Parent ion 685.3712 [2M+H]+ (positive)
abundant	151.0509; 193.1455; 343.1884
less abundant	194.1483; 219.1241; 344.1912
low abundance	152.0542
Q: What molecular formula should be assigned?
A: C17H22N6O2
Q: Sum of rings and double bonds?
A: 10
Q: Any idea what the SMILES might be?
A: COc1ccc(NC(=O)N2CCC(c3nnc4n3CCC4)CC2)cn1
Q: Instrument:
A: Bruker timsTOF Pro 2
Q: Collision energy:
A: stepped 20/40/60 eV
Q: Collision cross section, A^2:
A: 244.2
